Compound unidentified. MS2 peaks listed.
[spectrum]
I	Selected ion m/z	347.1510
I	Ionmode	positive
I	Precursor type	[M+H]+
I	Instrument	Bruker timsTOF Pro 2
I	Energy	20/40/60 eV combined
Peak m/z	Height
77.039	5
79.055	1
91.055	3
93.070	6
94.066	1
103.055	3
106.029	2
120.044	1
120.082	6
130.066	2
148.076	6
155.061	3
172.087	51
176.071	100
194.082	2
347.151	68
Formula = C20H18N4O2
Smiles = O=C(Nc1ccc(-c2ccccc2)nn1)c1cc2c([nH]c1=O)CCCC2
